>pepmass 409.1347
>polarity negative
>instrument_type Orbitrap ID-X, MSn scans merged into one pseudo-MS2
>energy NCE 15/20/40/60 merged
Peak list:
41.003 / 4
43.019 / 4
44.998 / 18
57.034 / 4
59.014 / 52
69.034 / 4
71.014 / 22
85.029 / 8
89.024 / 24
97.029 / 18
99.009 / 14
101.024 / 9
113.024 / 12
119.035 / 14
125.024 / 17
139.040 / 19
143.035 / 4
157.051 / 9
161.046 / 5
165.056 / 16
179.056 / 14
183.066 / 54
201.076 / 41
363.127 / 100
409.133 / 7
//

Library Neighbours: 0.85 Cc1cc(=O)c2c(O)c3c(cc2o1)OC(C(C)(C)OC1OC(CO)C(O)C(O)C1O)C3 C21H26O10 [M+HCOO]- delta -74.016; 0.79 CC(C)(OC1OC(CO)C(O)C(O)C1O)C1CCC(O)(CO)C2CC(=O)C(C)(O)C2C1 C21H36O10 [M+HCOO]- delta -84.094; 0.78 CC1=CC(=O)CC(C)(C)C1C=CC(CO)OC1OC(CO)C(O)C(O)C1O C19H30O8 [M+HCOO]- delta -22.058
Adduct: [M+HCOO]-
Neutral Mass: 364.1369
Formula: C15H24O10
Precursor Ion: C16H25O12-
Fragments: 201.076 C9H13O5-; 183.066 C9H11O4-; 89.024 C3H5O3-; 71.014 C3H3O2-; 59.014 C2H3O2-
Diagnostic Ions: 59.014 = acetate or sugar cross-ring ion
Np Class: Terpenoids; Monoterpenoids
Groups: alcohol, glycoside
Name: Harpagide
Smiles: CC1(O)CC(O)C2(O)C=COC(OC3OC(CO)C(O)C(O)C3O)C12
